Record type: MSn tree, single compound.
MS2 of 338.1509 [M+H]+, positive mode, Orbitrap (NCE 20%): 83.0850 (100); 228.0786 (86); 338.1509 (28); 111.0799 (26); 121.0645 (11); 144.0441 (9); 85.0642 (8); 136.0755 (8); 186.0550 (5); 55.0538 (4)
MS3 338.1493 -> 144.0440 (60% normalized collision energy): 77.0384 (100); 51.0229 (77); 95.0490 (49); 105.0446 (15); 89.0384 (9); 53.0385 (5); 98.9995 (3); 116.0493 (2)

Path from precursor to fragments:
C18H25ClNO3+ -(C9H19ClO2)-> C9H6NO+
- Empirical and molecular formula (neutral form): C18H24ClNO3
- What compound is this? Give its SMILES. C1CCC(C(=O)Nc2cc(Cl)ccc2OCC2CCCO2)CC1
